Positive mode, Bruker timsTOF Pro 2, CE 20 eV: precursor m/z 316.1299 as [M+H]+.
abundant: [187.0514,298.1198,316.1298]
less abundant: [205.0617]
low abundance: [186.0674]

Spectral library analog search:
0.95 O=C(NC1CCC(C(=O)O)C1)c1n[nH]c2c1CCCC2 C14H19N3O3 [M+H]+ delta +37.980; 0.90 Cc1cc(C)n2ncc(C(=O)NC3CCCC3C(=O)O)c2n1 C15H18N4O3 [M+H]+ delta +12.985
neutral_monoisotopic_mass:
315.1219
Possible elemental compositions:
C9H23ClN5O3P (-0.3 ppm), C16H23ClFNS (+0.8 ppm), C16H17N3O4 (+2.3 ppm), C9H14FN9O3 (+7.2 ppm); 44 CHNOPSFCl formulas within 10 ppm
Suggest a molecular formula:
C16H17N3O4
Which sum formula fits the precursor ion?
C16H18N3O4+
Fragment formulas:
298.1198 C16H16N3O3+, 205.0617 C10H9N2O3+, 187.0514 C10H7N2O2+
Neutral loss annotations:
H2O (water) to 298.1198
Unsaturation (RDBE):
10
Which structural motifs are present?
carboxylic acid, amide, phenol, benzene ring, pyrazole
Chemical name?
(1R,3S)-3-[5-(2-hydroxyphenyl)-1H-pyrazole-3-amido]cyclopentane-1-carboxylic acid
What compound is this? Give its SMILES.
C1(NC(=O)c2cc(-c3ccccc3O)[nH]n2)CCC(C(=O)O)C1
